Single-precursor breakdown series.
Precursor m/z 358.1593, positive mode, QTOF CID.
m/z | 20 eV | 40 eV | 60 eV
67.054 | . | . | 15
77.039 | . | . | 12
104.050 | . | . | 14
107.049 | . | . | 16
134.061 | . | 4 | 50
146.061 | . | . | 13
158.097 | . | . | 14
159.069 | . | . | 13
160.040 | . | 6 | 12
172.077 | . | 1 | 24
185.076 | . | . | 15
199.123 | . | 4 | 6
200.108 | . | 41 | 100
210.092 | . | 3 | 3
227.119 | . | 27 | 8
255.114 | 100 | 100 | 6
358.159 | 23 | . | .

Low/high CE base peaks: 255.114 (C15H15N2O2+) / 200.108 (C13H14NO+).
{"adduct": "[M+H]+", "fragments": "255.114 C15H15N2O2+, 227.119 C14H15N2O+, 200.108 C13H14NO+, 172.077 C11H10NO+, 160.040 C9H6NO2+, 159.069 C10H9NO+, 158.097 C11H12N+, 146.061 C9H8NO+", "formula": "C19H23N3O2S", "smiles": "Cc1c(NC(=O)C2(C#N)CCCC2)cccc1C(=O)N1CCSCC1"}
